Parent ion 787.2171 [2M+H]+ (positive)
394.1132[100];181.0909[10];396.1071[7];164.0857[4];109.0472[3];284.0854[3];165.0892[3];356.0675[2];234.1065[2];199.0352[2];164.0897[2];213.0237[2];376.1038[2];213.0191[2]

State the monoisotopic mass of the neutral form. 393.1046. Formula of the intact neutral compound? C19H20FNO5S. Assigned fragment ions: 164.0857 C10H11FN+. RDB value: 10. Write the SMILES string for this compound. O=S(=O)(c1ccc2c(c1)OCCCO2)N1CCOC(c2ccc(F)cc2)C1. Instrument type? Bruker timsTOF Pro 2. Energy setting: stepped 20/40/60 eV. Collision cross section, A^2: 263.0.
